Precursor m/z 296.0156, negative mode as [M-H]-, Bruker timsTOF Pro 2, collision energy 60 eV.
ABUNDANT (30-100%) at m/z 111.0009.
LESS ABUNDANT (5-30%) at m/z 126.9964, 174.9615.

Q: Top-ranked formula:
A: C13H12ClNO3S
Q: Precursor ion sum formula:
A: C13H11ClNO3S-
Q: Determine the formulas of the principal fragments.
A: 174.9615 C6H4ClO2S-, 111.0009 C6H4Cl-
Q: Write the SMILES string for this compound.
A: COc1ccc(NS(=O)(=O)c2ccc(Cl)cc2)cc1
